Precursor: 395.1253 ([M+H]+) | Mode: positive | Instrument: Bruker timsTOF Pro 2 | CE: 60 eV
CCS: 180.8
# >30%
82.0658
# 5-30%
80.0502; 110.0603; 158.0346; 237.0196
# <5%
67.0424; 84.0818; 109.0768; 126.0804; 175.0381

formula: C16H21F3N2O4S
fragments: 237.0196 C9H8F3O2S+; 158.0346 C8H5F3+; 110.0603 C6H8NO+; 82.0658 C5H8N+
diagnostic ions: 84.0818 = tetrahydropyridinium (piperidine type)
smiles: COC1CNCCC1C(=O)NCc1cc(C(F)(F)F)cc(S(C)(=O)=O)c1
name: N-{[3-methanesulfonyl-5-(trifluoromethyl)phenyl]methyl}-3-methoxypiperidine-4-carboxamide
